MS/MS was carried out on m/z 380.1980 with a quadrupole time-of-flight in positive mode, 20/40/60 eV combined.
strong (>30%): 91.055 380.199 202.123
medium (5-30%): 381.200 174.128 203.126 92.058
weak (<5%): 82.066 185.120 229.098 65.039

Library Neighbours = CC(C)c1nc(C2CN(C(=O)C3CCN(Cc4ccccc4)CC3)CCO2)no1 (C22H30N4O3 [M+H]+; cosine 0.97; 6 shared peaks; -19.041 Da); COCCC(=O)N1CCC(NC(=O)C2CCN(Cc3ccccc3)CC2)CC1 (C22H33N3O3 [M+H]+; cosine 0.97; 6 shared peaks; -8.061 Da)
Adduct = [M+H]+
Formula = C22H25N3O3
Fragments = 202.123 C13H16NO+; 174.128 C12H16N+; 91.055 C7H7+
Diagnostic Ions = 91.055 = benzyl/tropylium
Rdbe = 12
Smiles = CN1C(=O)COc2ccc(NC(=O)C3CCN(Cc4ccccc4)CC3)cc21
